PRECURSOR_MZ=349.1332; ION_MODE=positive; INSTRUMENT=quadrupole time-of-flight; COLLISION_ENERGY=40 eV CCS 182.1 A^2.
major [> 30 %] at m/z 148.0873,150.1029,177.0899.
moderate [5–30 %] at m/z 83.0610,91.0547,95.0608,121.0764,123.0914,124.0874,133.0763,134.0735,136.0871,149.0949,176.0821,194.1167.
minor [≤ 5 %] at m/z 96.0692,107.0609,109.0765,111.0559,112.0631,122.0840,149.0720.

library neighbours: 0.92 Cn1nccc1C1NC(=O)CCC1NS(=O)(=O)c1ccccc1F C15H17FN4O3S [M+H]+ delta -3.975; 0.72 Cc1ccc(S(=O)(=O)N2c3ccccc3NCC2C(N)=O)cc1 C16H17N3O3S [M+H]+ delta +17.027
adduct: [M+H]+
formula: C16H20N4O3S
groups: lactam; sulfonamide; benzene ring; pyrazole
smiles: Cc1cccc(S(=O)(=O)NC2CCC(=O)NC2c2ccnn2C)c1
